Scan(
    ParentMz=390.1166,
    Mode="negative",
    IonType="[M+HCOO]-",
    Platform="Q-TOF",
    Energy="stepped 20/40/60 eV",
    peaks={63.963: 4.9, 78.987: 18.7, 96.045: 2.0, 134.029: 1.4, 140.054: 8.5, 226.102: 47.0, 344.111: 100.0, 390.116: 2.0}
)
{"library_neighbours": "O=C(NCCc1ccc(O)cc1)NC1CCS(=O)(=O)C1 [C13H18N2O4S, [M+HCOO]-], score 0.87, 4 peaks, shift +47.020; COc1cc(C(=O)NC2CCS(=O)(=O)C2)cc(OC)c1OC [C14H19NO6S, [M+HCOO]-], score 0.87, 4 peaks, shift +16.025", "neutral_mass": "345.1181", "formula": "C14H23N3O3S2", "neutral_losses": "CH2O2 (formic acid from the adduct) to 344.111", "name": "1-[1-(4-tert-butyl-1,3-thiazol-2-yl)ethyl]-3-(1,1-dioxo-1lambda6-thiolan-3-yl)urea", "smiles": "CC(NC(=O)NC1CCS(=O)(=O)C1)c1nc(C(C)(C)C)cs1"}
